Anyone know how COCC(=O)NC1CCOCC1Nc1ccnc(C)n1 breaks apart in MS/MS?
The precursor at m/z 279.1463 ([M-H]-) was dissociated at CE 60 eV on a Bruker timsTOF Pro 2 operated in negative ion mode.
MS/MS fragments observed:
**S (> 30 %)** 108.058, 160.088
**M (5–30 %)** 67.030, 88.041, 107.062, 119.049, 122.071, 134.071
Ion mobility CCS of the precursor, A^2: 167.5
